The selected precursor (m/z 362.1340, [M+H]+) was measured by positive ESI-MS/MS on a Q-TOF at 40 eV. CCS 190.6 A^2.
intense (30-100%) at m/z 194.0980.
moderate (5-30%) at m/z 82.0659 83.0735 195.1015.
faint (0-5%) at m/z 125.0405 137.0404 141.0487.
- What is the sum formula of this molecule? C18H20FN3O2S
- What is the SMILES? O=C(CN1CCC(Oc2cccc(F)c2)C1)Nc1nc2c(s1)CCC2
